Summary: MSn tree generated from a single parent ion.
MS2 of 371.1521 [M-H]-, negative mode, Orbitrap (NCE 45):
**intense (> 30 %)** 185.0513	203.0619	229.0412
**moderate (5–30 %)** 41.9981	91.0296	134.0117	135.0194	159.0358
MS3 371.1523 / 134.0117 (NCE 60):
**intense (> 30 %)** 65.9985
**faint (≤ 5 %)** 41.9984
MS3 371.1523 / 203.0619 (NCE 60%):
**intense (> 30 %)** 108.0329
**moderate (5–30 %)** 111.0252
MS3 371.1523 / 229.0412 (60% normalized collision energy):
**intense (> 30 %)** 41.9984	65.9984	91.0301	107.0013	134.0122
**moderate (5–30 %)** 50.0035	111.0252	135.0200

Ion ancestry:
C19H20FN4O3-, minus C13H18FN2O gives C6H2N2O2-
1. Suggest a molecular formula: C19H21FN4O3
2. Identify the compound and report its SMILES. O=C(Nc1ccc(Oc2ccc(F)cc2)nc1)N1CCN2CCOCC2C1
